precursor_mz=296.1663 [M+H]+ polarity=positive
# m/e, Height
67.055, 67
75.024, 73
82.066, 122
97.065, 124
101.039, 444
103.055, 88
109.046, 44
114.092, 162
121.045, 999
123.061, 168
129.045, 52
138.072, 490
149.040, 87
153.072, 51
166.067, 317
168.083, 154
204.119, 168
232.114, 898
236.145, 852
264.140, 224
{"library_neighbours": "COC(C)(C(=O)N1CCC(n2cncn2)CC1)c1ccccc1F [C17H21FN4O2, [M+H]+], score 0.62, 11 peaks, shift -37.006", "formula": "C16H22FNO3", "fragments": "264.140 C15H19FNO2+; 236.145 C14H19FNO+; 232.114 C14H15FNO+; 204.119 C13H15FN+; 166.067 C9H9FNO+; 138.072 C8H9FN+; 121.045 C8H6F+; 101.039 C8H5+", "smiles": "COC1CCCC1NC(=O)C(C)(OC)c1ccccc1F", "instrument": "Bruker timsTOF Pro 2", "collision_energy": "20/40/60 eV combined", "ccs": "164.9"}
